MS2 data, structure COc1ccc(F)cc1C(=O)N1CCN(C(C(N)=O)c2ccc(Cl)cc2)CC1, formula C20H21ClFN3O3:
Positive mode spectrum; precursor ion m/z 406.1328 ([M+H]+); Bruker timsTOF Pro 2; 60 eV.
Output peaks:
77.0397:11 95.0298:34 97.0454:10 110.0168:24 113.0161:13 138.0119:13 140.0268:49 153.0352:100
CCS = 196.3
